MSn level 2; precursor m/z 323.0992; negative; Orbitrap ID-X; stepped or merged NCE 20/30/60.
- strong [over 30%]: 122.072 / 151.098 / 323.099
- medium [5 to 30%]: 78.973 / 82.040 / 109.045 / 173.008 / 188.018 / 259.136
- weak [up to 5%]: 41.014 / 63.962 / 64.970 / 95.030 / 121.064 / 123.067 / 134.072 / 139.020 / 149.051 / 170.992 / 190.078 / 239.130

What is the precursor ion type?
[M-H]-
Predicted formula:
C14H17FN4O2S
Notes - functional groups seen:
sulfonamide, benzene ring, pyrrolidine, aryl fluoride
SMILES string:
Cc1nc(C2CCCN2S(=O)(=O)Cc2cccc(F)c2)n[nH]1
Compound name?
3-{1-[(3-FLUOROPHENYL)METHANESULFONYL]PYRROLIDIN-2-YL}-5-METHYL-4H-1,2,4-TRIAZOLE
